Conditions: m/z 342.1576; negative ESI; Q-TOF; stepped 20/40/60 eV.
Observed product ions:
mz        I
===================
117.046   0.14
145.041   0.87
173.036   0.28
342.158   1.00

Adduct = [M-H]-
Candidate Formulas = C14H30FNO3S2 (-0.7 ppm), C17H21N5O3 (+1.3 ppm), C11H27Cl2N7O (-1.6 ppm), C14H25ClF3N3O (+3.1 ppm), C11H26ClN5O5 (+7.7 ppm); 43 CHNOPSFCl formulas within 10 ppm
Formula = C17H21N5O3
Rdbe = 10
Smiles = c12ccccc1[nH]c(=O)n2CC(=O)N1CCC2(CC1)CNC(=O)N2C
